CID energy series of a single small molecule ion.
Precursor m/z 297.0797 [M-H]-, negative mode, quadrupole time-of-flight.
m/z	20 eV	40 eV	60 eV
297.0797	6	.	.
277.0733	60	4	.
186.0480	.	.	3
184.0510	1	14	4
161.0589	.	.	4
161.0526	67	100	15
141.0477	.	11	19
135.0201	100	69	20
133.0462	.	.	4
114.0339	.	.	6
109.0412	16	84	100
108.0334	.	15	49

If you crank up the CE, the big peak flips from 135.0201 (C6H3N2O2-) to 109.0412 (C5H5N2O-).
1. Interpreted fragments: 277.0733 C15H9N4O2-, 184.0510 C10H6N3O-, 161.0526 C9H6FN2-, 135.0201 C6H3N2O2-, 109.0412 C5H5N2O-, 108.0334 C5H4N2O-
2. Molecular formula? C15H11FN4O2
3. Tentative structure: O=C(Nc1ccncc1O)c1c[nH]nc1-c1ccccc1F
